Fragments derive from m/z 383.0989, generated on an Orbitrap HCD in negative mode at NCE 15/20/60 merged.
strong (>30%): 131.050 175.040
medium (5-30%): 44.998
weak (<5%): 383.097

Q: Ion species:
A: [M+HCOO]-
Q: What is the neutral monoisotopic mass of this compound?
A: 338.1002
Q: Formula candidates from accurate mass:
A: C12H14F4N4O3 (+1.5 ppm), C16H18O8 (+1.6 ppm), C9H15F5N4O4 (-1.9 ppm), C11H23N4O2PS2 (+2.0 ppm); 41 CHNOPSFCl formulas within 5 ppm
Q: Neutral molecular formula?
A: C16H18O8
Q: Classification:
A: Phenylpropanoids and polyketides > Coumarins and derivatives > Coumarin glycosides
Q: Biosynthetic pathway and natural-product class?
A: Shikimates and Phenylpropanoids / Coumarins
Q: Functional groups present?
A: alcohol; glycoside; benzene ring
Q: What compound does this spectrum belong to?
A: Gerberinside
Q: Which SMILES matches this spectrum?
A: Cc1cccc2oc(=O)cc(OC3OC(CO)C(O)C(O)C3O)c12
